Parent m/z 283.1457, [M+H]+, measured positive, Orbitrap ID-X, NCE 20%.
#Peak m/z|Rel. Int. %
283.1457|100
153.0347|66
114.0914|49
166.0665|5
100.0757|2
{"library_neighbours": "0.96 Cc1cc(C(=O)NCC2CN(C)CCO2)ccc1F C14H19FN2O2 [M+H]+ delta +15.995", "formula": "C14H19FN2O3", "fragments": "166.0665 C9H9FNO+; 153.0347 C8H6FO2+; 114.0914 C6H12NO+", "diagnostic_ions": "100.0757 = methylene-morpholinium", "rdbe": "6", "groups": "amide, methoxy, tertiary amine, benzene ring, morpholine, aryl fluoride", "smiles": "O(C)c1ccc(F)cc1C(=O)NCC1CN(C)CCO1", "name": "5-fluoro-2-methoxy-N-[(4-methylmorpholin-2-yl)methyl]benzamide"}
